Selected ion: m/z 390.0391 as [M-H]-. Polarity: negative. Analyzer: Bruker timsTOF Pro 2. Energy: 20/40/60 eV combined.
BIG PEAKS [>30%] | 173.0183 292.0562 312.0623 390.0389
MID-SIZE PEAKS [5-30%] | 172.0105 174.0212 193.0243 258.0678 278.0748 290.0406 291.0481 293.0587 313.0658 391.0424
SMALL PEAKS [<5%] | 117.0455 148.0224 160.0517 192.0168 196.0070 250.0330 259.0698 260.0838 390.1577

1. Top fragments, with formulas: 312.0623 C16H11FN3OS-; 278.0748 C16H12N3S-; 193.0243 C9H6FN2S-; 173.0183 C9H5N2S-
2. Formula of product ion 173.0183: C9H5N2S-
3. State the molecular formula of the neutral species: C17H14FN3O3S2
4. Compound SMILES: CS(=O)(=O)Nc1ccccc1C(=O)Nc1nc(-c2ccccc2F)cs1
